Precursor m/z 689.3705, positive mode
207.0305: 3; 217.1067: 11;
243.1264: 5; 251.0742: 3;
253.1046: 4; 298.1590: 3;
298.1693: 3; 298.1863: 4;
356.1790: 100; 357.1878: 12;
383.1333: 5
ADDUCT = [2M+Na]+
FORMULA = C15H23N7O2
FRAGMENTS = 217.1067 C9H14N4NaO+
SMILES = CN(CCO)Cc1cn(C2CCCN(c3cnn(C)c3)C2=O)nn1
INSTRUMENT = Bruker timsTOF Pro 2
COLLISION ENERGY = 20/40/60 eV combined
